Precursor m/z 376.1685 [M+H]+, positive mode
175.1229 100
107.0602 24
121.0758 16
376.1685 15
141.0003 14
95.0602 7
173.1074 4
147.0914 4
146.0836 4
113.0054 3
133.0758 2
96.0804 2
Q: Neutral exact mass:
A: 375.1617
Q: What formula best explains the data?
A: C19H25N3O3S
Q: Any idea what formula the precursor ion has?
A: C19H26N3O3S+
Q: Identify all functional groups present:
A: sulfonamide, benzene ring, pyridine, piperidine
Q: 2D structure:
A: CCOc1ccccc1S(=O)(=O)NCC1CCN(c2ccccn2)CC1
Q: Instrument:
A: Orbitrap ID-X
Q: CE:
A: NCE 45%
